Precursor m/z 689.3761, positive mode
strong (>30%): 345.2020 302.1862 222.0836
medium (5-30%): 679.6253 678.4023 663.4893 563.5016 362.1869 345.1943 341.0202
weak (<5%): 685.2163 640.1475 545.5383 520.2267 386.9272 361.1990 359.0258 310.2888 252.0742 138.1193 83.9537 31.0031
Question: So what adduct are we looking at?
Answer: [2M+H]+
Question: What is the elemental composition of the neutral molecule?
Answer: C18H24N4O3
Question: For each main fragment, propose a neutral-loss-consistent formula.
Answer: 302.1862 C17H24N3O2+
Question: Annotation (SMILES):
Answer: NC(=O)Nc1cccc(CNC(=O)C2CCCN(C(=O)C3CC3)C2)c1
Question: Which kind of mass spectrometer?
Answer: Bruker timsTOF Pro 2
Question: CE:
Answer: 20/40/60 eV combined
Question: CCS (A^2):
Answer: 237.9
